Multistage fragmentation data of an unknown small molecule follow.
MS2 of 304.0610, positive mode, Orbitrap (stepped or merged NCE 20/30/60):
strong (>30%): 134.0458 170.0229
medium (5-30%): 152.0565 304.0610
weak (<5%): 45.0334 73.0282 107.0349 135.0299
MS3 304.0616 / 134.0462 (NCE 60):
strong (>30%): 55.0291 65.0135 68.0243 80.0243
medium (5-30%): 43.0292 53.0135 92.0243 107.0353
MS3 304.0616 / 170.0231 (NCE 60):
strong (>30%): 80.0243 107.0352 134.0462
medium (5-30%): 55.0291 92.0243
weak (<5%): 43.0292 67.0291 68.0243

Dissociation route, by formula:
C10H12ClFN5O3+, minus C5H8ClFO3 gives C5H4N5+
C10H12ClFN5O3+, minus C5H7FO3 gives C5H5ClN5+
Question: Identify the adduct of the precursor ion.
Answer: [M+H]+
Question: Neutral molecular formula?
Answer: C10H11ClFN5O3
Question: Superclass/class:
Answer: Nucleosides, nucleotides, and analogues > Purine nucleosides > Purine 2-deoxyribonucleosides
Question: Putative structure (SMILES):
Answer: Nc1nc(Cl)nc2c1ncn2C1OC(CO)C(O)C1F
Question: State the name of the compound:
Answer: Clofarabine
